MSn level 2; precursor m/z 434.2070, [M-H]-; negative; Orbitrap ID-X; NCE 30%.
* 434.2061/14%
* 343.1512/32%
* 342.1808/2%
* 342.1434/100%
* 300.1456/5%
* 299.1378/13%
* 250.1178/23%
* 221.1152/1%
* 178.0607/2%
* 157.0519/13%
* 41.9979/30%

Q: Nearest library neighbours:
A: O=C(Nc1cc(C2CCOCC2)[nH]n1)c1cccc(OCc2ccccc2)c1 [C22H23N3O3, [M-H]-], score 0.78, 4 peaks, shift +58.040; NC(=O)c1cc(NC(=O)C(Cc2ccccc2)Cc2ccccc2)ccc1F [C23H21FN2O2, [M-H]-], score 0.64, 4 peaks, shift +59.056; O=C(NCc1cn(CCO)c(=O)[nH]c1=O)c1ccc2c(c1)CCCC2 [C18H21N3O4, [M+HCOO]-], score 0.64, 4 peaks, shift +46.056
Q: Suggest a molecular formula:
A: C25H29N3O4
Q: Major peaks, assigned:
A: 343.1512 C18H21N3O4-, 342.1434 C18H20N3O4-, 300.1456 C17H20N2O3-, 299.1378 C17H19N2O3-, 250.1178 C12H16N3O3-, 41.9979 CNO-
Q: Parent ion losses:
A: C7H8 (toluene) to 342.1434
Q: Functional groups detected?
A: lactam, urea, benzene ring
Q: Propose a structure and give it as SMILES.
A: CC(C)OCCCN1CC2=C(C1=O)C(c1ccc(OCc3ccccc3)cc1)NC(=O)N2
